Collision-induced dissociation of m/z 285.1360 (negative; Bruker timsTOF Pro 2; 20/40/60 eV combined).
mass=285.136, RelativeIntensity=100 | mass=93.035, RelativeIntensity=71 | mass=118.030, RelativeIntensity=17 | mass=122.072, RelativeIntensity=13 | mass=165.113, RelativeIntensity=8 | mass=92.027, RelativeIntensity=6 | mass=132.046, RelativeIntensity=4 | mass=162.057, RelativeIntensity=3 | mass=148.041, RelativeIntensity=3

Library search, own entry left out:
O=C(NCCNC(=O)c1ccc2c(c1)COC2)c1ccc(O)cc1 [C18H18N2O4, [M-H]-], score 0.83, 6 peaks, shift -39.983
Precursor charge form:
[M-H]-
Molecule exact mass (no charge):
286.1430
Formulas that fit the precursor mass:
C15H18N4O2 (+1.1 ppm), C10H21F3N4S (-2.2 ppm), C9H24Cl2N6 (-2.4 ppm), C12H22ClF3N2 (+3.2 ppm), C10H18F4N4O (+5.6 ppm); 24 CHNOPSFCl formulas within 10 ppm
Which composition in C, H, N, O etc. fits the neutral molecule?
C15H18N4O2
Tentative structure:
Cc1cc(C)nc(NCCNC(=O)c2ccc(O)cc2)n1
